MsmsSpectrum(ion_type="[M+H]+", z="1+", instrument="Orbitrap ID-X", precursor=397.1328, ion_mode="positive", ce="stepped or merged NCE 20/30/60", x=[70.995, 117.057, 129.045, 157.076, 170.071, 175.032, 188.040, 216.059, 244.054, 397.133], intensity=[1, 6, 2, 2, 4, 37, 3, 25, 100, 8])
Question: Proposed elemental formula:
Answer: C20H20N4O3S
Question: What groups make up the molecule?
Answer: amide; methoxy; thioether; benzene ring; pyridine; pyrimidine
Question: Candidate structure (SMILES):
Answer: O(C)c1cc(NC(=O)CSc2cc(-c3ccccn3)nc(C)n2)ccc1OC
